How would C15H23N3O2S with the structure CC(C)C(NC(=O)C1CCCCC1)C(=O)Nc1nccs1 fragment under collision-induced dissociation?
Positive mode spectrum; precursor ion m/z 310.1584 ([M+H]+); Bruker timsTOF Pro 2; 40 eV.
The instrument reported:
m_z = 101.0172, intensity = 100, assignment = C3H5N2S+ | m_z = 83.0860, intensity = 40, assignment = C6H11+ | m_z = 72.0813, intensity = 20, assignment = C4H10N+ | m_z = 126.9966, intensity = 4, assignment = C4H3N2OS+ | m_z = 111.0808, intensity = 3, assignment = C7H11O+ | m_z = 182.1550, intensity = 2, assignment = C11H20NO+
